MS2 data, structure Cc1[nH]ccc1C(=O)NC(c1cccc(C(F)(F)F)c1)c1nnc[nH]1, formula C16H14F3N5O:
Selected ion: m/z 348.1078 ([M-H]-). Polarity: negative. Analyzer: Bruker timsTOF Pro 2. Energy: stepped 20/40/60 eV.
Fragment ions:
68.0264 4 C2H2N3-
80.0511 9 C5H6N-
196.0380 6
224.0441 3 C10H5F3N3-
225.0523 27
241.0709 100 C10H8F3N4-
267.0501 31 C11H6F3N4O-
348.1090 23 C16H13F3N5O-
CCS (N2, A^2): 183.3
